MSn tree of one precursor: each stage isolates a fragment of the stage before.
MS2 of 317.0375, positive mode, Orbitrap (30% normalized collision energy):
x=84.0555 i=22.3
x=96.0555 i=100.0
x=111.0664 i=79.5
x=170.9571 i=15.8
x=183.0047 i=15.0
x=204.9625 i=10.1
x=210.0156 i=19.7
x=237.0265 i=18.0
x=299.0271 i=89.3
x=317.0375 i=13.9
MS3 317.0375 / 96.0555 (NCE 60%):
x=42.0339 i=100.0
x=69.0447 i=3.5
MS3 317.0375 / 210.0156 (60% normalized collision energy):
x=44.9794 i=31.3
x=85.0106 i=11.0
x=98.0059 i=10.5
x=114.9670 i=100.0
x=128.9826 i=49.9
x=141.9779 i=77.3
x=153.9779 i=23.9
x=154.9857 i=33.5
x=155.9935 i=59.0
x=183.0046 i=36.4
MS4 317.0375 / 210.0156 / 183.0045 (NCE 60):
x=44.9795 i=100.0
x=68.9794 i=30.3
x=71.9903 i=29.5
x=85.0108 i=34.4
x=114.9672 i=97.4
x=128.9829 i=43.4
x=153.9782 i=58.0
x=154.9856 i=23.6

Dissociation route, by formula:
C10H13N4O4S2+, minus C6H7NO4S2 gives C4H6N3+
Q: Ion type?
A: [M+H]+
Q: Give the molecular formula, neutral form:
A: C10H12N4O4S2
Q: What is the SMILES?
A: Cc1csc(C(=O)O)c1S(=O)(=O)NCc1nncn1C
